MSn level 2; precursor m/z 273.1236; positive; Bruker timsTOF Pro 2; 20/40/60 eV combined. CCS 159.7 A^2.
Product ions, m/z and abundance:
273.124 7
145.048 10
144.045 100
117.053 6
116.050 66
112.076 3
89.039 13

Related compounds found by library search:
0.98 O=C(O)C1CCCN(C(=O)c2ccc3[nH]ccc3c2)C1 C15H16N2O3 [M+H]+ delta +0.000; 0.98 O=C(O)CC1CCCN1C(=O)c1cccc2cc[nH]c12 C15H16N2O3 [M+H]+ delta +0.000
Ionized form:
[M+H]+
What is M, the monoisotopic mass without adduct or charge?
272.1161
Identify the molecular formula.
C15H16N2O3
Exercise: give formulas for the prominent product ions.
144.045 C9H6NO+; 116.050 C8H6N+
In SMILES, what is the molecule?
O=C(O)C1CCN(C(=O)c2cccc3cc[nH]c23)CC1
